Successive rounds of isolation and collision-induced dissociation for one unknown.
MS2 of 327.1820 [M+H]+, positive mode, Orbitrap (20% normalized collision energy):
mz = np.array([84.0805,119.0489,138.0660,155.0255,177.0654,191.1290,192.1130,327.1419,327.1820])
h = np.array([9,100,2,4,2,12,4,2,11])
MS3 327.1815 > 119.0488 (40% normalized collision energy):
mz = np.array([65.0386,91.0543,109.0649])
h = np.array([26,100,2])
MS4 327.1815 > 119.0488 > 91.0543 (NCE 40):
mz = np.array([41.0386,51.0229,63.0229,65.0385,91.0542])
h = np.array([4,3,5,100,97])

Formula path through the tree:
C18H23N4O2+ -(C10H16N4O)-> C8H7O+ -(CO)-> C7H7+
Question: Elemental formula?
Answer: C18H22N4O2
Question: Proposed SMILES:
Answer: Cc1cc(C(=O)N2CCC(NC(=O)c3ccccc3C)CC2)n[nH]1
